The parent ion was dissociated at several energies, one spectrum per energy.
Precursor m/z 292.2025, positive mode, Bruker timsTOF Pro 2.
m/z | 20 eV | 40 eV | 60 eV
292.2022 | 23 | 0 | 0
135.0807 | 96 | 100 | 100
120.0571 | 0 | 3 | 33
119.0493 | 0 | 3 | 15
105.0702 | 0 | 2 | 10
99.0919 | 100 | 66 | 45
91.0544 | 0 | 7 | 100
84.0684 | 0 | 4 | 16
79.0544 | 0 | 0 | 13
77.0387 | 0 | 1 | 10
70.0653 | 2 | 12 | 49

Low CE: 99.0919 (C5H11N2+) most intense. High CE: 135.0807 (C9H11O+) most intense.
adduct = [M+H]+
fragments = 135.0807 C9H11O+, 120.0571 C6H6N3+, 119.0493 C8H7O+, 99.0919 C5H11N2+, 91.0544 C7H7+, 84.0684 C4H8N2+, 79.0544 C6H7+, 77.0387 C6H5+
formula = C16H25N3O2
smiles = COc1ccc(CN(C)C(=O)C2CNCCN2C)cc1C
